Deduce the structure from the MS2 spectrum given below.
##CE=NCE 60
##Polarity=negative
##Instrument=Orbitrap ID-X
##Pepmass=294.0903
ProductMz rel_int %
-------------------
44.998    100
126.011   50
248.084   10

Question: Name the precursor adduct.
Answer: [M+HCOO]-
Question: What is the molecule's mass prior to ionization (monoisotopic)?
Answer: 249.0920
Question: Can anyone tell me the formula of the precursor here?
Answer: C15H17ClNO3-
Question: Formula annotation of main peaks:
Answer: 248.084 C14H15ClNO-, 126.011 C6H5ClN-
Question: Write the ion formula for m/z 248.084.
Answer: C14H15ClNO-
Question: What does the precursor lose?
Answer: CH2O2 (formic acid from the adduct) to 248.084
Question: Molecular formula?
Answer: C14H16ClNO
Question: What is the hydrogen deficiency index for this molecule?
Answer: 7
Question: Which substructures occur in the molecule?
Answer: amide; benzene ring; aryl chloride
Question: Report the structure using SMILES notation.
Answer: N(C(=O)C1C2CCCCC21)c1cccc(Cl)c1
